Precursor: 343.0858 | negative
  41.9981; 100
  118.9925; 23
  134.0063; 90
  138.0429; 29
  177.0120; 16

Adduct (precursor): [M-H]-
Formula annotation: C16H16N4O3S
Major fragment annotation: 177.0120 C8H5N2OS-, 138.0429 C6H6N2O2-, 134.0063 C7H4NS-, 41.9981 CNO-
Structure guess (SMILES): CN1C(=O)NC2(CCN(C(=O)c3ccc4ncsc4c3)CC2)C1=O
Instrument: Orbitrap ID-X
Collision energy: NCE 60%
